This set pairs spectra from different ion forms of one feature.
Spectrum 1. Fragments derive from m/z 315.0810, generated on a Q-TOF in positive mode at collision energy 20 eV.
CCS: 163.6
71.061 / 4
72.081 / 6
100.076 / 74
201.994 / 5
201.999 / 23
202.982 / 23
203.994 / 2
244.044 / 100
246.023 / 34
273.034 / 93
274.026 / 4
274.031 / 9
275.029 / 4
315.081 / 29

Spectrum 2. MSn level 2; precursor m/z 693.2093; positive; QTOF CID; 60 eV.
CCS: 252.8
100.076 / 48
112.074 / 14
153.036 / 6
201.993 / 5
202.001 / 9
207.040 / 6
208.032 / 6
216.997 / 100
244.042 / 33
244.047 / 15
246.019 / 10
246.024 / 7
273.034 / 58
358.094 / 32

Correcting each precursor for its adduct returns 346.0999 from 315.0810 as [M+H-CH3OH]+, 346.1010 from 693.2093 as [2M+H]+.
formula	C14H19FN2O5S
fragments	from the [2M+H]+ precursor, 216.997 C8H6FO4S+; 112.074 C6H10NO+; 100.076 C5H10NO+
smiles	COC(=O)c1ccc(F)cc1S(=O)(=O)N(C)CC(=O)NC(C)C
